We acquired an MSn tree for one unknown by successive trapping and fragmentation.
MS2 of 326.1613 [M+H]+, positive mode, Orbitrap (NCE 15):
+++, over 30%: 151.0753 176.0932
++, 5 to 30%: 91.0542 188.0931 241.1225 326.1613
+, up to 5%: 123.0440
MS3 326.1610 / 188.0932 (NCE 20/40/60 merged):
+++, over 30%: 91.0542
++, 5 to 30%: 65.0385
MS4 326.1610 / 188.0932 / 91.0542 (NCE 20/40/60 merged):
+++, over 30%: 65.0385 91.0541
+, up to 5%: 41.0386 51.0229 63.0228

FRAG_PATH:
C17H20N5O2+, minus C8H10O2 gives C9H10N5+, minus C2H3N5 gives C7H7+
1. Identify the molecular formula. C17H19N5O2
2. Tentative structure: CCOc1cccc(CNc2nn[nH]n2)c1OCc1ccccc1
